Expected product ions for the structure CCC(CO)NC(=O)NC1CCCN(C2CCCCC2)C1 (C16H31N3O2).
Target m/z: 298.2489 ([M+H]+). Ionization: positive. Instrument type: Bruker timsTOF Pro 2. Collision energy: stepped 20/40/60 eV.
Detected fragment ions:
large | 298.250 [C16H32N3O2+] 166.160 [C11H20N+] 84.082 [C5H10N+]
medium | 209.165 [C12H21N2O+] 183.186 [C11H23N2+] 127.087 [C6H11N2O+]
small | 83.086 [C6H11+] 101.108 [C5H13N2+]
